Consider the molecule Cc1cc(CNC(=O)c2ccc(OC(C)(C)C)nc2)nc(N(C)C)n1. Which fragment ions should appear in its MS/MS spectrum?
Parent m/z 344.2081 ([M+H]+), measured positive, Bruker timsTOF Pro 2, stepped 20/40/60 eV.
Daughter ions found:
94.0290 171 C5H4NO+
122.0241 759 C6H4NO2+
150.1031 261 C8H12N3+
151.1020 67
166.1215 108
167.1296 572 C8H15N4+
288.1460 999 C14H18N5O2+
344.2086 314 C18H26N5O2+
Collision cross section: 194.3
